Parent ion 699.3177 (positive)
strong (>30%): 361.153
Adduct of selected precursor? [2M+Na]+. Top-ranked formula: C20H22N2O3. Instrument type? Bruker timsTOF Pro 2. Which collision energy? 20 eV. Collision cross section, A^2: 250.1.
